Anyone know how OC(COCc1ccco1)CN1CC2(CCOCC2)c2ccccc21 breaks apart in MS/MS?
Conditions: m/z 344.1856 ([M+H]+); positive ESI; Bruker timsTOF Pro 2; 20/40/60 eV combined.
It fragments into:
# High (over 30%)
202.124, 263.152
# Mid (5 to 30%)
81.035, 262.145, 344.187
# Low (up to 5%)
130.066, 143.074, 144.081, 157.089, 158.097, 174.092
